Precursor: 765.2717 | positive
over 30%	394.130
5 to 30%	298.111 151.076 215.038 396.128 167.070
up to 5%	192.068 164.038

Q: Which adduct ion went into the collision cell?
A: [2M+Na]+
Q: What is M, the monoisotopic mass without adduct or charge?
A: 371.1403
Q: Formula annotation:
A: C17H25NO6S
Q: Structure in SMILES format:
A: CCOC(=O)C1CCCCN1S(=O)(=O)c1cc(OC)c(OC)cc1C
Q: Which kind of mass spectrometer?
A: Bruker timsTOF Pro 2
Q: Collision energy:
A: 60 eV
Q: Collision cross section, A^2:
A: 279.6
